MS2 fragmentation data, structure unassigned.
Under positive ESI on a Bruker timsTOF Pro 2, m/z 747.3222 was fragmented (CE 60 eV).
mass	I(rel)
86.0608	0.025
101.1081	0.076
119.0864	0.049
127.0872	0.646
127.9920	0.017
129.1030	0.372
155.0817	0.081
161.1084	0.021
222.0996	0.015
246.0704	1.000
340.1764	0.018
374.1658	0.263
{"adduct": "[2M+H]+", "formula": "C18H23N5O2S", "smiles": "CC1C(=O)N(C)CCN1C(=O)Nc1nnc(C(C)(C)c2ccccc2)s1", "name": "2,4-dimethyl-3-oxo-N-[5-(2-phenylpropan-2-yl)-1,3,4-thiadiazol-2-yl]piperazine-1-carboxamide"}
